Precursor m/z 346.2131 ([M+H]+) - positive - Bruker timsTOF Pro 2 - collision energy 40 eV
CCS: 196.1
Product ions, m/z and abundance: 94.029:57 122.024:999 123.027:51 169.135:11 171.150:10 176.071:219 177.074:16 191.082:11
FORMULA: C19H27N3O3
SMILES: O=C(c1ccc(OCC2CC2)nc1)N1CCN(C2CCCC2O)CC1
